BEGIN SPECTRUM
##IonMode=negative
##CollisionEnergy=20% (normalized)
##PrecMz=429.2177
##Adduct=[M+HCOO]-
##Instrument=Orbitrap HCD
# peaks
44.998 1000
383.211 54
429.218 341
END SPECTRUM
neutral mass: 384.2195
precursor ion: C19H33N4O5S-
fragments: 383.211 C18H31N4O3S-
neutral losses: CH2O2 (formic acid from the adduct) to 383.211
formula: C18H32N4O3S
rdbe: 5
groups: primary amine; sulfonamide; urea; pyrrolidine
smiles: CS(=O)(=O)N1CCCC1CNC(=O)NCC1(N)C2CC3CC(C2)CC1C3
